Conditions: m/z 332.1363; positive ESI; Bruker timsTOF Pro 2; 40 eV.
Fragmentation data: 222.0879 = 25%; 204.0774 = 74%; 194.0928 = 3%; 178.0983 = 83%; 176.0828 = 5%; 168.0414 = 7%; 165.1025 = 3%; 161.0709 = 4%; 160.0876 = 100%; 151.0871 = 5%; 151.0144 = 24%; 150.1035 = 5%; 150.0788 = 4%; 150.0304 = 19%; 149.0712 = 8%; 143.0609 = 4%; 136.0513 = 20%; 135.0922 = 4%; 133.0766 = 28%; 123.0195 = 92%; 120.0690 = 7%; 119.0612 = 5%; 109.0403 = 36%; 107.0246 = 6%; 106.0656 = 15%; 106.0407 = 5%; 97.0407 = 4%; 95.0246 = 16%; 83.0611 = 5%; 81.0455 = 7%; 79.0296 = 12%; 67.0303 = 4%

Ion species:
[M+H]+
Determine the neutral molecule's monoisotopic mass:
331.1281
Precursor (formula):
C15H18N5O4+
Which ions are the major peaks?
178.0983 C9H12N3O+; 160.0876 C9H10N3+; 123.0195 C5H3N2O2+
Suggest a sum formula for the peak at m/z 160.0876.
C9H10N3+
Neutral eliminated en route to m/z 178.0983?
C6H6N2O3
Composition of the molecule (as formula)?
C15H17N5O4
Rings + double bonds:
10
Which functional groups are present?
carboxylic acid, amide
Structure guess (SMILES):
CC(C)C(NC(=O)c1cnc(C(=O)O)cn1)c1nc(C2CC2)no1
